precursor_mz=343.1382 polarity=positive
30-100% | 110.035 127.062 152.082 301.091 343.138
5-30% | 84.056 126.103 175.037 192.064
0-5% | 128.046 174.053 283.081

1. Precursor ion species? [M+H]+
2. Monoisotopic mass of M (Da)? 342.1304
3. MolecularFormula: C15H17F3N4O2
4. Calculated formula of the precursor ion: C15H18F3N4O2+
5. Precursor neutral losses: C3H6 (propene) to 301.091
6. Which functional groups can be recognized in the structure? alcohol; urea; benzene ring; pyrazole; aryl fluoride
7. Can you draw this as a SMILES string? CC(C)n1nccc1NC(=O)NC(CO)c1cc(F)c(F)c(F)c1
8. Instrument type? Bruker timsTOF Pro 2
9. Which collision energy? 20 eV
10. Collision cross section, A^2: 177.7
